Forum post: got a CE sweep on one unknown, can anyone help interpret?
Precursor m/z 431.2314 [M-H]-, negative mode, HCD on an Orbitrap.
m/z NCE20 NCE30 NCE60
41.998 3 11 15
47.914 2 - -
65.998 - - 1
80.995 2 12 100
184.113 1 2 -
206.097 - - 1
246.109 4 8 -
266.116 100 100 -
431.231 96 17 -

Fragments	41.998 CNO-
Formula	C22H32F4N2O2
Smiles	CC(NC(=O)C(F)(F)C(F)(F)C(=O)NC(C)C1CC2CCC1C2)C1CC2CCC1C2
